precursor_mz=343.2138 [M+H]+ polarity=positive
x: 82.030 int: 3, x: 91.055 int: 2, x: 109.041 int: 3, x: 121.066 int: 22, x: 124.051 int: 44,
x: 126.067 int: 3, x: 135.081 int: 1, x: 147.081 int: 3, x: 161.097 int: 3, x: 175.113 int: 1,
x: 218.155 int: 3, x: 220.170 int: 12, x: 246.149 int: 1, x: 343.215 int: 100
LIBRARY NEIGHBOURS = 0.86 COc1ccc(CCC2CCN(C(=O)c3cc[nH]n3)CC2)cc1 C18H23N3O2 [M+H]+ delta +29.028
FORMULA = C19H26N4O2
PRECURSOR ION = C19H27N4O2+
FRAGMENTS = 220.170 C14H22NO+, 147.081 C10H11O+, 124.051 C5H6N3O+, 121.066 C8H9O+, 82.030 C4H4NO+
SMILES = COc1ccc(CCC2CCN(C(=O)c3cnn(C)c3N)CC2)cc1
INSTRUMENT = Bruker timsTOF Pro 2
COLLISION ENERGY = stepped 20/40/60 eV
CCS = 175.9
